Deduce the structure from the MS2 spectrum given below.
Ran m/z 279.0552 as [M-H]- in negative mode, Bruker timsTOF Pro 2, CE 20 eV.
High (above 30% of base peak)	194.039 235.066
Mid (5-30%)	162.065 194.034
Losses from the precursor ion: CO2 (carbon dioxide) to 235.066
Molecular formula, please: C11H12N4O3S
SMILES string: Cc1cc(C(=O)NCc2nc(C(=O)O)cs2)n(C)n1
